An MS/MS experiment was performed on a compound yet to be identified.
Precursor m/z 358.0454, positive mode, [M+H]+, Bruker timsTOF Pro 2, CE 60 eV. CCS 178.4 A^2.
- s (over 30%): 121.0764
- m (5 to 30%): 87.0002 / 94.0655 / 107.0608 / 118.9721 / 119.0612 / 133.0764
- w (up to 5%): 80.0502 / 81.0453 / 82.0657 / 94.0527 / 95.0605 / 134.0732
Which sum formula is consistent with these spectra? C14H16ClN3O2S2
Output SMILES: Cc1cc(S(=O)(=O)N2CCC(c3ccncn3)CC2)sc1Cl
